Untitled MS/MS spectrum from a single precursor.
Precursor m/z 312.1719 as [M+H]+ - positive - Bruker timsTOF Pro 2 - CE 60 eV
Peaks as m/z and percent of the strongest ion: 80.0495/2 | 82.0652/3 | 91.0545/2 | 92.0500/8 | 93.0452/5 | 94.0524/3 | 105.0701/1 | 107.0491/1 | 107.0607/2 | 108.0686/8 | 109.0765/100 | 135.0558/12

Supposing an [M+H]+ ion, M works out to 312.1719 - 1.0073 = 311.1646 Da.
25 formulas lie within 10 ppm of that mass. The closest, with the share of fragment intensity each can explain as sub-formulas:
C15H22FN3O3 +0.3 ppm, 98%
C18H21N3O2 +4.0 ppm, 97%
C11H18FN9O +9.0 ppm, 100%
Equal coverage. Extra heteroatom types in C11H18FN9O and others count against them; C18H21N3O2 stands (+4.0 ppm, RDBE 10).
Can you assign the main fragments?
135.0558 C7H7N2O+, loss of C11H15NO
109.0765 C6H9N2+, loss of C12H13NO2
108.0686 C6H8N2+, loss of C12H14NO2
93.0452 C5H5N2+, loss of C13H17NO2
92.0500 C6H6N+, loss of C12H16N2O2
Parts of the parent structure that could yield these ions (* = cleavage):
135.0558 *C(=O)Nc1ccncc1C
109.0765 *Nc1ccncc1C
108.0686 *Nc1ccncc1C
93.0452 *Nc1ccncc1*
Our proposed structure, Cc1cnccc1NC(=O)NCc1ccccc1OC1CCC1, matches the formula C18H21N3O2.
